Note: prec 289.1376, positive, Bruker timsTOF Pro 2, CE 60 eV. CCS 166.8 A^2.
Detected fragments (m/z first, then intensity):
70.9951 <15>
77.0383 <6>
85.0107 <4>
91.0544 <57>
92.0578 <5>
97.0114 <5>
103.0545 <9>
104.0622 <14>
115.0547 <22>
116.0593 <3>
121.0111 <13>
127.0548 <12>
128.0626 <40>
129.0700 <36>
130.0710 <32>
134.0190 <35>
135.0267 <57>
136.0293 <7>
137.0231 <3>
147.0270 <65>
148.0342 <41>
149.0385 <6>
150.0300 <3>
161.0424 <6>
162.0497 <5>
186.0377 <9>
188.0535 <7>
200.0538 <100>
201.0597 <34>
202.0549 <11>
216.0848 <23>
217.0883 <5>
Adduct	[M+H]+
Formula	C16H20N2OS
Smiles	CCc1sc(CCN(C)C(C)=O)nc1-c1ccccc1
Name	N-[2-(5-ethyl-4-phenyl-1,3-thiazol-2-yl)ethyl]-N-methylacetamide
